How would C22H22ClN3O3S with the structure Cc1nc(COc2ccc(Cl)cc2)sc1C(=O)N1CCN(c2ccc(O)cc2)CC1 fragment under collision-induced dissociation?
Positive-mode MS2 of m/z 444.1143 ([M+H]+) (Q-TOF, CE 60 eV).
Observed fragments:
        m/z intensidade  atribuição
===================================
    68.9792           6
    69.9869          25
   111.0140          68     C5H5NS+
   120.0447           5     C7H6NO+
   125.0153           3     C7H6Cl+
   136.0759          12    C8H10NO+
   139.0090         100
   194.0367           3
   202.0318           4   C11H8NOS+
   203.0402           7
   205.0313           2
